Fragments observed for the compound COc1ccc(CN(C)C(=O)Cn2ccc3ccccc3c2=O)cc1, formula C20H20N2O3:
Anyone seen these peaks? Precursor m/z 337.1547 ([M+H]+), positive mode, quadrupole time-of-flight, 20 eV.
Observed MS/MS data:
121.065:100[C8H9O+] 169.059:56 308.025:51 112.074:40
CCS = 250.9
